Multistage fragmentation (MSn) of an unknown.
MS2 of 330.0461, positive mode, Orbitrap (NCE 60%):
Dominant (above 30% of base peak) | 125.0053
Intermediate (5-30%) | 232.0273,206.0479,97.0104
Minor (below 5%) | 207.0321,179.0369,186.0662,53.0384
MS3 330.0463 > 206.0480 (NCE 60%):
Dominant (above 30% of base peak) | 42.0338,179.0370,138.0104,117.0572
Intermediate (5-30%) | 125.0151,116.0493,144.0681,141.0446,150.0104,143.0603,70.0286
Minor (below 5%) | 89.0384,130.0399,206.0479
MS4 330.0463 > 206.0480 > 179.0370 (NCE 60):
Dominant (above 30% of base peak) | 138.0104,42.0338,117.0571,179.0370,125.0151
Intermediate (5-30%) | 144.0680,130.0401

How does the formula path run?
C16H13ClN3OS+ -(C6H4OS)-> C10H9ClN3+ -(CHN)-> C9H8ClN2+
1. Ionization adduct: [M+H]+
2. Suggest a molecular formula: C16H12ClN3OS
3. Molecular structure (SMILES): O=C(Nc1cnc(-c2ccc(Cl)cc2)nc1)c1sccc1C
4. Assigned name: N-[2-(4-chlorophenyl)pyrimidin-5-yl]-3-methylthiophene-2-carboxamide
